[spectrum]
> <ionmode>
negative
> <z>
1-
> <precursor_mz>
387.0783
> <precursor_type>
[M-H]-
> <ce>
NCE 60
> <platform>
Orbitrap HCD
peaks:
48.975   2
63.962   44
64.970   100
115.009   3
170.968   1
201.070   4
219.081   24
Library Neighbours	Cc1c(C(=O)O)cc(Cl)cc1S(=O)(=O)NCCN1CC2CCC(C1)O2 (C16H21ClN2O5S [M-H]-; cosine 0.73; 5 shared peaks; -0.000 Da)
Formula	C16H21ClN2O5S
Precursor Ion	C16H20ClN2O5S-
Rdbe	7
Groups	carboxylic acid; tertiary amine; sulfonamide; benzene ring; morpholine; aryl chloride
Smiles	Cc1c(Cl)cc(C(=O)O)cc1S(=O)(=O)NCC1(N2CCOCC2)CC1
